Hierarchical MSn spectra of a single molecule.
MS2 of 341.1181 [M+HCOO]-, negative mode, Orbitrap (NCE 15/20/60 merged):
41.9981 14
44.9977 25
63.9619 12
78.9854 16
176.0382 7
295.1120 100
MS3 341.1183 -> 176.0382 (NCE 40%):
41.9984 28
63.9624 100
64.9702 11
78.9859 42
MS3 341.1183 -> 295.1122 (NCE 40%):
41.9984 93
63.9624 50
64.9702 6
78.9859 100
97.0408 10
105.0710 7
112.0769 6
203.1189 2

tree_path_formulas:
C15H21N2O5S- -(C9H11NO2)-> C6H10NO3S-
C15H21N2O5S- -(CH2O2)-> C14H19N2O3S-
Neutral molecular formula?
C14H20N2O3S
In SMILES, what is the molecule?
C1CS(=O)(=O)CCC1(NCc1cccc(C)c1)C(N)=O
